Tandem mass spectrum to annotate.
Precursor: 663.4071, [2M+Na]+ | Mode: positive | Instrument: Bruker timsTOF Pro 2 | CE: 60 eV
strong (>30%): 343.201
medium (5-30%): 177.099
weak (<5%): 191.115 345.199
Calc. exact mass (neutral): 320.2100. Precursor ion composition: C36H56N4NaO6+. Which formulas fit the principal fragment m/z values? 177.099 C8H14N2NaO+. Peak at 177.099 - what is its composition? C8H14N2NaO+. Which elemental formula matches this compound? C18H28N2O3. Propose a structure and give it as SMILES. N(CCO)(Cc1ccccc1OC)C1CCCN(C(C)C)C1=O.
